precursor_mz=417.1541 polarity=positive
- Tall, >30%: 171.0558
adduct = [M+H]+
candidate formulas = C21H19F3N4O2 (+2.0 ppm), C10H25ClF4N8OS (-6.8 ppm), C19H27F2N2O2PS (-7.4 ppm); 179 CHNOPSFCl formulas within 10 ppm
formula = C21H19F3N4O2
precursor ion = C21H20F3N4O2+
fragments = 171.0558 C10H7N2O+
smiles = CN(Cc1ccc(C(=O)NCC(F)(F)F)cc1)C(=O)c1ccccc1-n1cccn1
instrument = Bruker timsTOF Pro 2
collision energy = 40 eV
ccs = 185.5
